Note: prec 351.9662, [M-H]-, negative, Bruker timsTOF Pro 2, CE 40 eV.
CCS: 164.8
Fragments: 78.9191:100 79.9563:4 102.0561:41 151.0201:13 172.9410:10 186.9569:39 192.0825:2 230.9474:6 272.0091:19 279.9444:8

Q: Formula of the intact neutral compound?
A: C11H13BrFNO4S
Q: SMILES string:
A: CC(C(=O)O)N(C)S(=O)(=O)Cc1ccc(Br)c(F)c1
